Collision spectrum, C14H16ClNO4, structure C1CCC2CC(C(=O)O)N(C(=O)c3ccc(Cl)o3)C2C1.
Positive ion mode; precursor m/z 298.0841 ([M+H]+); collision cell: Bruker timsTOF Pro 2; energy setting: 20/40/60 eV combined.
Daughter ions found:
large, over 30%: 128.9747,252.0793
medium, 5 to 30%: 72.9852,79.0554,146.0010,298.0844
small, up to 5%: 107.0863
Collision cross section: 162.1
